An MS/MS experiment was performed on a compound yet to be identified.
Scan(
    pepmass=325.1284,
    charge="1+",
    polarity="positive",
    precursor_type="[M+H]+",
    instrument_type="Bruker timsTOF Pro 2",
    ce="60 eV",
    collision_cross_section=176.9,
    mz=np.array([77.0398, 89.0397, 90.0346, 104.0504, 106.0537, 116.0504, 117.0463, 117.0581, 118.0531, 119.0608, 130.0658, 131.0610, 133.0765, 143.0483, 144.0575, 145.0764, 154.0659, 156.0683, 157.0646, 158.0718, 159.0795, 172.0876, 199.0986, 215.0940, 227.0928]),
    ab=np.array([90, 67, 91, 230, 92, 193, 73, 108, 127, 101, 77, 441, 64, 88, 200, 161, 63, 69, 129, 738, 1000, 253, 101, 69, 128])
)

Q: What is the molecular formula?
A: C15H15F3N4O
Q: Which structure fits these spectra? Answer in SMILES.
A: FC(F)(F)CN(C(=O)c1cncc(-c2cnn(C)c2)c1)C1CC1
